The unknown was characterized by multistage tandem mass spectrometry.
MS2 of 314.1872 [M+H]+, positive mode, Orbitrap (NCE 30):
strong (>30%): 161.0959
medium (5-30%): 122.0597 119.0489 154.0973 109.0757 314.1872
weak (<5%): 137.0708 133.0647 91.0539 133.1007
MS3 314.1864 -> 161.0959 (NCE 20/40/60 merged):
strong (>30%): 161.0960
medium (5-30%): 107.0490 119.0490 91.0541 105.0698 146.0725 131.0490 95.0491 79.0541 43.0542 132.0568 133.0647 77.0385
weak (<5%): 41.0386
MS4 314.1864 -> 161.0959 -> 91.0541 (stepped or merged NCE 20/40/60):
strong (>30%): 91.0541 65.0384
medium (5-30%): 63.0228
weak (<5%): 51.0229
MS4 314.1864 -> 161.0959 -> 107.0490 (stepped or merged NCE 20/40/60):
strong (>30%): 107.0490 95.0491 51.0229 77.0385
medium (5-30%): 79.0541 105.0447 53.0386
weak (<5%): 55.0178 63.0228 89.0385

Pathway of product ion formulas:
C18H24N3O2+ -(C7H11N3O)-> C11H13O+ -(C4H6O)-> C7H7+
C18H24N3O2+ -(C7H11N3O)-> C11H13O+ -(C4H6)-> C7H7O+
Assigned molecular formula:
C18H23N3O2
Structure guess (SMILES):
Cc1n[nH]c(C)c1CC(=O)NC1CC(C)(C)Oc2ccccc21
